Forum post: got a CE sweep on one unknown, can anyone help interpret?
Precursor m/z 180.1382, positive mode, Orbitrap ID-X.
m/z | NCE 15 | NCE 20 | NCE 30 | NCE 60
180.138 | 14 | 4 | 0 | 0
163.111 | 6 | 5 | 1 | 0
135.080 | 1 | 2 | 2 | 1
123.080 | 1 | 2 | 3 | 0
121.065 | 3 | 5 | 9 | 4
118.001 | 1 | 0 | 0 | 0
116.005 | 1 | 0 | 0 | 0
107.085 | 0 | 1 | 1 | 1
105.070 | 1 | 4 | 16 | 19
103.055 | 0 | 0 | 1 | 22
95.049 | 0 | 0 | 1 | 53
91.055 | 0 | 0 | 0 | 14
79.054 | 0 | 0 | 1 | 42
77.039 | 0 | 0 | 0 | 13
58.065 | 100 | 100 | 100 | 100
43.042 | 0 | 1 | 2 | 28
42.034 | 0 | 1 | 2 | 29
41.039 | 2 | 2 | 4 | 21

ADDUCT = [M+H]+
FORMULA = C11H17NO
CLASS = Benzenoids / Phenol ethers
SMILES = Cc1cccc(C)c1OCC(C)N
NAME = Mexiletine
